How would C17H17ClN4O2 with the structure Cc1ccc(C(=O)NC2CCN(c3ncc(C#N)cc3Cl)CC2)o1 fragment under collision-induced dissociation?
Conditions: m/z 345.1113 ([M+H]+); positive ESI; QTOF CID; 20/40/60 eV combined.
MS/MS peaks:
BIG PEAKS (> 30 %): 109.0288 166.0171 220.0641. MID-SIZE PEAKS (5–30 %): 136.9905 192.0329 345.1116. SMALL PEAKS (≤ 5 %): 103.0293 126.0555.
CCS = 182.1
